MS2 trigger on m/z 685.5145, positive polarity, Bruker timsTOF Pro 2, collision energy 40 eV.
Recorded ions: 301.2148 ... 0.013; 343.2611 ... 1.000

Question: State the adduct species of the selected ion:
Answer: [2M+H]+
Question: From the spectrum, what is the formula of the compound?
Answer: C19H30N6
Question: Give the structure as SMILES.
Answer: CC(C)N(C)c1ccc(CN2CCn3c(nnc3C(C)(C)C)C2)cn1
